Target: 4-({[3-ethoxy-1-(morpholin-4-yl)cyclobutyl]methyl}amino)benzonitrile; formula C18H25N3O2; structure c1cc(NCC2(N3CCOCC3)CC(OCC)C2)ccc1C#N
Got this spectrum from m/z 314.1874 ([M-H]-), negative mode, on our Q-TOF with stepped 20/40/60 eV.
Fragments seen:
n	MZ	rel. int.	assignment
1	102.0350	34	C7H4N-
2	116.0500	30	C8H6N-
3	117.0456	233	C7H5N2-
4	143.0610	60	C9H7N2-
5	181.0772	88	C12H9N2-
6	183.0930	28	C12H11N2-
7	185.1073	26	C12H13N2-
8	199.0870	30	C12H11N2O-
9	210.1042	22	C13H12N3-
10	223.1113	39
11	238.1355	87	C15H16N3-
12	268.1456	803	C16H18N3O-
13	314.1874	999	C18H24N3O2-
